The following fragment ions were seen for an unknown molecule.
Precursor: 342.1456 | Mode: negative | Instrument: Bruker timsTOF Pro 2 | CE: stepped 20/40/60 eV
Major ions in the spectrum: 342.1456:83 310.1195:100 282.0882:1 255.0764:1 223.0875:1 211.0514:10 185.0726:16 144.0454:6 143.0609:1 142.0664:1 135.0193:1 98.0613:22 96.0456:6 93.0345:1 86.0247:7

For [M-H]- the neutral molecule weighs 342.1456 + 1.0073 = 343.1529.
Mass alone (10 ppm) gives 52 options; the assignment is C18H21N3O4, error -1.0 ppm, RDBE 10.
Fragment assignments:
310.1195 C17H16N3O3-, loss of methanol (CH4O)
211.0514 C12H7N2O2-, loss of C6H13NO2
185.0726 C11H9N2O-, loss of C7H11NO3
98.0613 C5H8NO-, loss of C13H12N2O3
86.0247 C3H4NO2-, loss of C15H16N2O2
Annotation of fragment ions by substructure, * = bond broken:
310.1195 *CC1COCCN1C(=O)Nc1ccnc(Oc2ccccc2)c1
211.0514 *C(=O)Nc1ccnc(Oc2ccccc2)c1
185.0726 *Nc1ccnc(Oc2ccccc2)c1
98.0613 *CC1COCCN1*
Verdict: COCC1COCCN1C(=O)Nc1ccnc(Oc2ccccc2)c1 (formula C18H21N3O4).
